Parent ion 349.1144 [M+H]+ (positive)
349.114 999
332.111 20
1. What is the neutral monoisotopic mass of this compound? 348.1074
2. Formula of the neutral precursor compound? C21H14F2N2O
3. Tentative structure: Fc1ccc(-c2ccnc3c(-c4ccccc4C)[n+]([O-])ccc23)c(F)c1
4. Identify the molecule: p38 MAPK-IN-1
5. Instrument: Orbitrap ID-X
6. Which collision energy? NCE 20
